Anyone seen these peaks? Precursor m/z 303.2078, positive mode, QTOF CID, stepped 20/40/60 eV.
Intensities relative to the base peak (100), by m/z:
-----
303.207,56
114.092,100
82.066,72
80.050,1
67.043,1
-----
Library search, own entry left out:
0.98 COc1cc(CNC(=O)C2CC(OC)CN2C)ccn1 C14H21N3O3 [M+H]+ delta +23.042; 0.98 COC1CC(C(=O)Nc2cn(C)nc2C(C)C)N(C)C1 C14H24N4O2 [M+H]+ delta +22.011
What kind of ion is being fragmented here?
[M+H]+
What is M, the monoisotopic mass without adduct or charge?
302.1994
Which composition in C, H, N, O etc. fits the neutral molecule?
C18H26N2O2
Major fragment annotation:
114.092 C6H12NO+; 82.066 C5H8N+
Substructures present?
amide, methoxy, tertiary amine, benzene ring, pyrrolidine
Which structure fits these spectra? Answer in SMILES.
C(=O)(NCC1CC(c2ccccc2)C1)C1CC(OC)CN1C
